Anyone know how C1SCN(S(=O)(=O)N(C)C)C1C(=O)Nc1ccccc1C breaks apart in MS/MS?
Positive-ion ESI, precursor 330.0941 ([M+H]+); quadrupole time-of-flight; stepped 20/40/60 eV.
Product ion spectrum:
285.037 ... 100 = C11H13N2O3S2+; 106.066 ... 24 = C7H8N+; 88.022 ... 21 = C3H6NS+; 108.012 ... 19 = C2H6NO2S+;
120.081 ... 18 = C8H10N+; 195.026 ... 15; 91.055 ... 14 = C7H7+; 118.066 ... 8 = C8H8N+
Collision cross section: 170.0
